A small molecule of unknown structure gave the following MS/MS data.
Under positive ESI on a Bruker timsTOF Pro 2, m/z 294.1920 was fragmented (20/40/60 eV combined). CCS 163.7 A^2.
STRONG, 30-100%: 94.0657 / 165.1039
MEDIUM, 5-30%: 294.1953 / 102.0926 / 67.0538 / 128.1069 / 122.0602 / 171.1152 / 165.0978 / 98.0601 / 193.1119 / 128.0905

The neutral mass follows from [M+H]+ as 294.1920 - 1.0073 = 293.1847 Da.
Even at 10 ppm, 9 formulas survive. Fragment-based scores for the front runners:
C9H24ClN9 +1.4 ppm, 42%
C14H23N5O2 -1.5 ppm, 93%
C12H22F3N5 +6.8 ppm, 53%
Assigning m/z 165.1039 as C9H13N2O+ works for C14H23N5O2; the same peak has no subformula in C12H22F3N5.
best_formula=C14H23N5O2 ppm_error=-1.5 rdbe=6
Which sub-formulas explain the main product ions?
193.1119 C9H13N4O+, loss of C5H11NO
165.1039 C9H13N2O+, loss of C5H11N3O
128.1069 C7H14NO+, loss of C7H10N4O
122.0602 C7H8NO+, loss of C7H16N4O
102.0926 C5H12NO+, loss of C9H12N4O
98.0601 C5H8NO+, loss of C9H16N4O
94.0657 C6H8N+, loss of C8H16N4O2
67.0538 C5H7+, loss of C9H17N5O2
Suggested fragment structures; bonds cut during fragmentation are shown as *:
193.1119 *CCNC(=O)C1CCc2[nH]nnc2C1
128.1069 *CCN1CCCOCC1
102.0926 *N1CCCOCC1
98.0601 *N1CCCOCC1
Solution: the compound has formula C14H23N5O2 and SMILES O=C(NCCN1CCCOCC1)C1CCc2[nH]nnc2C1.
